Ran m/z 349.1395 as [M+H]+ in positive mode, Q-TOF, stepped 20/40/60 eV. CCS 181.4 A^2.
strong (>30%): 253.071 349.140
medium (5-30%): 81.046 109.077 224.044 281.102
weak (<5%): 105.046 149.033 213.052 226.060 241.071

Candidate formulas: C10H26ClFN6S2 (-3.1 ppm), C16H15F3N6 (+3.4 ppm), C16H25ClO6 (-5.0 ppm); 84 CHNOPSFCl formulas within 10 ppm. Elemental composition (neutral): C16H15F3N6. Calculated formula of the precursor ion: C16H16F3N6+. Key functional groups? pyridine; pyrazole; pyrimidine; trifluoromethyl. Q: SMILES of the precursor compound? FC(F)(F)c1cc(NCCCn2cccn2)nc(-c2cccnc2)n1.
